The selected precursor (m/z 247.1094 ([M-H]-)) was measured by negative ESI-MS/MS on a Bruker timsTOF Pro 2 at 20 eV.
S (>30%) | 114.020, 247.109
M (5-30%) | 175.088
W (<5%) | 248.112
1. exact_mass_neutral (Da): 248.1161
2. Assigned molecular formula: C13H16N2O3
3. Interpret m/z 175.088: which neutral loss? C3H4O2
4. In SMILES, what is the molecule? O=C(O)CCNC(=O)N1CCc2ccccc2C1
